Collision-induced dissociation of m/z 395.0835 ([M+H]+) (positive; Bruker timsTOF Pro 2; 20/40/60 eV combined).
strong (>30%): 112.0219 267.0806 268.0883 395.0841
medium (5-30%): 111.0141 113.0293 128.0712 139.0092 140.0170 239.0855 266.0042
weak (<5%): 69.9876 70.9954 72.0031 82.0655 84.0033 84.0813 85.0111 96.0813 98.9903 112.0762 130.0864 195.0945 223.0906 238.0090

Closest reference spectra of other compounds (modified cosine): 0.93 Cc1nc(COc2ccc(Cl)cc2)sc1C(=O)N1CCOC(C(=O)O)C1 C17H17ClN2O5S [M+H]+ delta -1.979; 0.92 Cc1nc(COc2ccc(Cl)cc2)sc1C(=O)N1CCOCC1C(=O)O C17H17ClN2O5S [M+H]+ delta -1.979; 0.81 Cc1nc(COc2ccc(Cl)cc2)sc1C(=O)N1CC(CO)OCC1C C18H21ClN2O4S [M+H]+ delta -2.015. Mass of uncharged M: 394.0754. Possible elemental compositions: C18H16ClF5O2 (+0.8 ppm), C22H16FO4P (-2.0 ppm), C18H19ClN2O4S (+2.1 ppm), C15H19FO9S (+7.2 ppm); 210 CHNOPSFCl formulas within 10 ppm. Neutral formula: C18H19ClN2O4S. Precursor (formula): C18H20ClN2O4S+. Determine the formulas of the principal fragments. 267.0806 C12H15N2O3S+, 140.0170 C6H6NOS+, 112.0219 C5H6NS+. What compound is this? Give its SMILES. Cc1nc(COc2ccc(Cl)cc2)sc1C(=O)N1CCC(C)(C(=O)O)C1. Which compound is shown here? 1-{2-[(4-chlorophenoxy)methyl]-4-methyl-1,3-thiazole-5-carbonyl}-3-methylpyrrolidine-3-carboxylic acid.
